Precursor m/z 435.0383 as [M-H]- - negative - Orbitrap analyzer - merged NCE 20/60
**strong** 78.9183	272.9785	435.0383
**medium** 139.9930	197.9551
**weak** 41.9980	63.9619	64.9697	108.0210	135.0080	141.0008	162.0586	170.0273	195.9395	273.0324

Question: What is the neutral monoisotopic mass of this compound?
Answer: 436.0456
Question: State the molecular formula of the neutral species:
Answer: C19H21BrN2O3S
Question: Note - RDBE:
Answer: 10
Question: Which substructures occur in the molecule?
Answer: amide; sulfonamide; benzene ring; aryl bromide
Question: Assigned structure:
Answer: CN(C1CCCC1)S(=O)(=O)c1ccc(C(=O)Nc2cccc(Br)c2)cc1
